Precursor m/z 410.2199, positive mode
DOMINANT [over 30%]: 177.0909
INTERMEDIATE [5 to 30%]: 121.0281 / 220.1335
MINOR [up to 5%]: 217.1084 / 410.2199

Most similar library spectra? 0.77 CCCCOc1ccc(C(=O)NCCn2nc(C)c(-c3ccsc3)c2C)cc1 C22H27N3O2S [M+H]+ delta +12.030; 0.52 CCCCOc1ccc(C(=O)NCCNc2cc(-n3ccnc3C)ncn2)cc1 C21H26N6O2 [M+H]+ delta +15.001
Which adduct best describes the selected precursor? [M+H]+
Neutral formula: C22H27N5O3
Annotated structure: n1(-c2ccc(=O)n(CCNC(=O)c3ccc(OCCCC)cc3)n2)nc(C)cc1C
MS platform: Orbitrap ID-X
CE: 30% (normalized)
